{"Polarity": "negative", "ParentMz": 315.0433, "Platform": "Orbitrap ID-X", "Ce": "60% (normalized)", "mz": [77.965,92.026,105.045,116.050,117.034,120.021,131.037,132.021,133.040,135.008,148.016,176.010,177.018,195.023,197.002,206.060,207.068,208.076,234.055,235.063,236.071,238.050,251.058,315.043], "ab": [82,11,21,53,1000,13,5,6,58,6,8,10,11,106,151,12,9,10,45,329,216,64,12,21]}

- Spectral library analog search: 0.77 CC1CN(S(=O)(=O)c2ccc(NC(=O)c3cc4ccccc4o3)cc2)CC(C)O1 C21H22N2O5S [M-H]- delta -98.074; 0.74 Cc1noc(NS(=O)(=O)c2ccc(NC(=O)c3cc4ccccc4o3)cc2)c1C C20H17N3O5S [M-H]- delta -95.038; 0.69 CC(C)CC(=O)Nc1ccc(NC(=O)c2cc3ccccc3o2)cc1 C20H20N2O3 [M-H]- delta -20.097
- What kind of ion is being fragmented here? [M-H]-
- Candidate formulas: C17H13ClO4 (+1.1 ppm), C14H14ClFO5 (-2.5 ppm), C7H13F5N2O4S (-3.3 ppm), C15H12N2O4S (-3.8 ppm); 39 CHNOPSFCl formulas within 5 ppm
- Top-ranked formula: C15H12N2O4S
- Assign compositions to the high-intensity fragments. 236.071 C15H10NO2-; 235.063 C15H9NO2-; 234.055 C15H8NO2-; 117.034 C8H5O-; 116.050 C8H6N-; 77.965 NO2S-
- Going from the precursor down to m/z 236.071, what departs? HNO2S
- Functional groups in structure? aniline nitrogen; sulfonamide; benzene ring
- Proposed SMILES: NS(=O)(=O)c1ccc(Nc2cc(=O)oc3ccccc23)cc1
- Name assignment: 4-[(2-oxochromen-4-yl)amino]benzenesulfonamide
